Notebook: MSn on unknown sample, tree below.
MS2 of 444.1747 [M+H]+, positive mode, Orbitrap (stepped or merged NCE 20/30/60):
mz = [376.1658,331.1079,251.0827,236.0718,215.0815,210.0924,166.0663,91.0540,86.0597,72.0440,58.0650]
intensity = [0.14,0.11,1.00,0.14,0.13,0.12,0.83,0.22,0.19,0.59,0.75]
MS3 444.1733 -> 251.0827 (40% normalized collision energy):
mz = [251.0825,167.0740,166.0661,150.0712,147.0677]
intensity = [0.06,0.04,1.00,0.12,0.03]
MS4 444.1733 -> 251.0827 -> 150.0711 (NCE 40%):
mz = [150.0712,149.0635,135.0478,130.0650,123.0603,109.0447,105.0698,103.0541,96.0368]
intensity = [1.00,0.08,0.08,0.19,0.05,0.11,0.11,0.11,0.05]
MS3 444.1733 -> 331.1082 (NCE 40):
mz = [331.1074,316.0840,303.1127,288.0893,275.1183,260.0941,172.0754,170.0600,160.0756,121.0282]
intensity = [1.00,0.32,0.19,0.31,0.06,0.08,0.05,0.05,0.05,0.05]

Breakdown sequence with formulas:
C23H24F2N3O4+ -(C3H9F2NO)-> C20H15N2O3+
Identify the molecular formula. C23H23F2N3O4
Any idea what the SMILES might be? COc1cccc(C2(c3noc(C(F)(F)c4ccccc4OCC(=O)N(C)C)n3)CC2)c1
